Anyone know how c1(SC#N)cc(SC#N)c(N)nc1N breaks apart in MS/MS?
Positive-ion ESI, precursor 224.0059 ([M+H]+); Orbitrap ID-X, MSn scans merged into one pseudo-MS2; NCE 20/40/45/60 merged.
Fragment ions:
5 to 30%: 154.9732	100.9514	164.0152	69.9746	137.0042	109.9933	153.0230	43.0291
over 30%: 196.9952	224.0064	169.9842	127.9623
